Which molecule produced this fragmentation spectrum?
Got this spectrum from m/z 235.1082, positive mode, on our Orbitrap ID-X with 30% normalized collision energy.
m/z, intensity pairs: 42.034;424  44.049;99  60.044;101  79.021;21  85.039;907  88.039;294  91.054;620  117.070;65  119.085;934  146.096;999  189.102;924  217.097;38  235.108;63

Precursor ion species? [M+H]+
Neutral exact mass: 234.1004
Parent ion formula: C12H15N2O3+
Fragment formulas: 189.102 C11H13N2O+; 146.096 C10H12N+; 119.085 C9H11+
Which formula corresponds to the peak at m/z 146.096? C10H12N+
Which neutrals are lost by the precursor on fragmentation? CH2O2 (formic acid (or H2O + CO)) to 189.102
Anything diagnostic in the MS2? 91.054 = benzyl/tropylium
Based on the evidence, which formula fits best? C12H14N2O3
How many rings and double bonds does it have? 7
Functional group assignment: carboxylic acid; urea; benzene ring
Output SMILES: O=C(O)CN1CCC(c2ccccc2)NC1=O
